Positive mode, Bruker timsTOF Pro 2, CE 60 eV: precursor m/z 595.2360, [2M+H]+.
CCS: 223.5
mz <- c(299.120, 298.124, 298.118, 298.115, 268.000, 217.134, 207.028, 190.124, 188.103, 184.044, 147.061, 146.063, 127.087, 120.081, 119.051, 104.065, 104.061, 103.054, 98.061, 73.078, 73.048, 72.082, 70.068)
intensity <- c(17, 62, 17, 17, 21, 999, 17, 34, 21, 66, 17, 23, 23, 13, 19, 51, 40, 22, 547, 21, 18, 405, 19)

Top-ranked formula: C13H19N3O3S
rdbe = 6
What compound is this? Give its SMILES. NS(=O)(=O)Cc1ccc(CNC(=O)N2CCCC2)cc1
